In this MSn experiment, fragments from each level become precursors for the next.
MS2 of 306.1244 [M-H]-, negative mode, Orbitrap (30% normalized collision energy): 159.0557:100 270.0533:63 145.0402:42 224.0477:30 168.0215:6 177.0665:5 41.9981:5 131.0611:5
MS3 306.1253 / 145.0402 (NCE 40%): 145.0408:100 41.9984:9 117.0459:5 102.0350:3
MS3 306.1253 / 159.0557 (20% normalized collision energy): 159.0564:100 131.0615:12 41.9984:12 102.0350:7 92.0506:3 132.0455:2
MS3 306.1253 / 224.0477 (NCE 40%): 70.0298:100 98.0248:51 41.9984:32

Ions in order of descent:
C18H16N3O2-, minus C10H11NO gives C8H5N2O-
C18H16N3O2-, minus C9H9NO gives C9H7N2O-
Formula	C18H17N3O2
Smiles	Cc1ccc(C)c(NC(=O)Cn2cnc3ccccc3c2=O)c1
